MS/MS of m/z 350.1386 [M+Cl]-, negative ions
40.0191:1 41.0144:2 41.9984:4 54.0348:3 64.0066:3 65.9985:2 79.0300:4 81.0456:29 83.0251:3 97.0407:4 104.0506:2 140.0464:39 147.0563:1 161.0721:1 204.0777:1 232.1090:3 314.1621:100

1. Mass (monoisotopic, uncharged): 315.1695
2. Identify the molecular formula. C16H21N5O2
3. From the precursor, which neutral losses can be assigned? ClH (hydrogen chloride) to 314.1621
4. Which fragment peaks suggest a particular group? 41.9984 = cyanate
5. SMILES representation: Cc1cnn(C2CC3CCC(C2)N3c2cc(=O)n(C)c(=O)[nH]2)c1
6. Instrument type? Orbitrap ID-X, MSn scans merged into one pseudo-MS2
7. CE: NCE 15/20/40/60 merged
